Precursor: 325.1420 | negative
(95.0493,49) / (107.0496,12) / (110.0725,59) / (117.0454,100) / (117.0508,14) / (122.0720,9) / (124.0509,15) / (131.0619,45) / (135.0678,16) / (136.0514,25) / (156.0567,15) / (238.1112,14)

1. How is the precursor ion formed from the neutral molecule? [M-H]-
2. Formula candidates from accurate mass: C16H18N6O2 (+0.5 ppm), C8H19F5N6O2 (+1.0 ppm), C13H19FN6O3 (-3.0 ppm), C15H22F4O3 (-3.8 ppm); 44 CHNOPSFCl formulas within 10 ppm
3. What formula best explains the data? C16H18N6O2
4. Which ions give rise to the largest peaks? 131.0619 C8H7N2-; 117.0454 C7H5N2-; 110.0725 C5H8N3-
5. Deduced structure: CCc1n[nH]c(C2CN(C(=O)c3ccc(C#N)c(C)n3)CCO2)n1
6. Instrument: Bruker timsTOF Pro 2
7. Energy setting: 60 eV
8. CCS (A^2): 178.1
